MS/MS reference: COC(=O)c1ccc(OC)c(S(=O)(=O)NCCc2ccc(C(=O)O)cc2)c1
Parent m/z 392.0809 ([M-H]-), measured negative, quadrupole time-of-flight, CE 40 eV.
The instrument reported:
high:
149.0611, 152.9895, 212.0031, 230.0137
mid:
134.0374, 135.0452, 150.0328, 195.0813
Ion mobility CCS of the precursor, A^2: 190.1
